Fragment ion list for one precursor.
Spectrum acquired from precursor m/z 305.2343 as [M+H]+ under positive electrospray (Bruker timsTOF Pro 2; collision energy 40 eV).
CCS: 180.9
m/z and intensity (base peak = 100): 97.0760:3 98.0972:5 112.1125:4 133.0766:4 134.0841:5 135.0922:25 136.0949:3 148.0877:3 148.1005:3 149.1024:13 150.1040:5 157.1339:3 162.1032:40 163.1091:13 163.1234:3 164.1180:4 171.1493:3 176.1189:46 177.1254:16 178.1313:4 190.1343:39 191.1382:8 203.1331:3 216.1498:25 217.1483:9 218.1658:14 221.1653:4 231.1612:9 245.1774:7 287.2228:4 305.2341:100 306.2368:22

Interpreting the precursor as [M+H]+ gives M = 305.2343 - 1.0073, i.e. 304.2270 Da.
The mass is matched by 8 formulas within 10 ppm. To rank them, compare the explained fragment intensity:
C17H28N4O +2.3 ppm, 78%
C10H25FN10 +7.4 ppm, 39%
C15H33N2O2P -3.1 ppm, 17%
C14H29FN4O2 -1.4 ppm, 15%
Checked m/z 287.2228 again - fits C17H27N4+ under C17H28N4O, nothing fits under C10H25FN10.
Best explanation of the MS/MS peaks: C17H28N4O (+2.3 ppm, RDBE 6).
How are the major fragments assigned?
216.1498 C13H18N3+, loss of C4H11NO
190.1343 C11H16N3+, loss of C6H13NO
176.1189 C10H14N3+, loss of C7H15NO
162.1032 C9H12N3+, loss of C8H17NO
135.0922 C8H11N2+, loss of C9H18N2O
The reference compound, Cc1cc(N2CCN(CC(C)(C)O)C(C)C2)nc(C2CC2)n1, has the formula C17H28N4O.
